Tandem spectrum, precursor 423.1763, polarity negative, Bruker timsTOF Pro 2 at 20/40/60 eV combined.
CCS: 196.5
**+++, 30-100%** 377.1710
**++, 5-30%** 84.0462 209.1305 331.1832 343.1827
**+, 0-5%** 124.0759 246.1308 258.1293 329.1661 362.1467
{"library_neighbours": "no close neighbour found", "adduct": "[M+HCOO]-", "formula": "C20H27FN2O2S", "fragments": "377.1710 C20H26FN2O2S-, 331.1832 C19H24FN2O2-, 84.0462 C4H6NO-", "smiles": "CSCc1cc(F)ccc1CNC(=O)C1CCCCC1N1CCCC1=O"}
